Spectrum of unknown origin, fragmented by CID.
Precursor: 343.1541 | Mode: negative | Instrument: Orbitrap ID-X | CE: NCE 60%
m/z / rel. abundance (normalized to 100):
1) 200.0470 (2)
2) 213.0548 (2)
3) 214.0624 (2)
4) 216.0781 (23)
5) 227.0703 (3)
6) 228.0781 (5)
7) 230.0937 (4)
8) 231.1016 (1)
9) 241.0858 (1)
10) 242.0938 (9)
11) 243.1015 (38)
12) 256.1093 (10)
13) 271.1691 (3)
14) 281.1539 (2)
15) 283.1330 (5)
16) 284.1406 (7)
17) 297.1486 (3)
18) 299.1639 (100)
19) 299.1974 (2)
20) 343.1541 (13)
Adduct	[M-H]-
Formula	C20H24O5
Smiles	CC(C)c1cc2c(c(O)c1O)C13CCCC(C)(C)C1C(OC3=O)C2=O
Name	Galdosol
Main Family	Lamiaceae
